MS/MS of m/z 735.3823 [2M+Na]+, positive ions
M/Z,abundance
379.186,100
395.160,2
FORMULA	C18H24N6O2
INSTRUMENT	Bruker timsTOF Pro 2
COLLISION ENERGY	stepped 20/40/60 eV
CCS	268.3
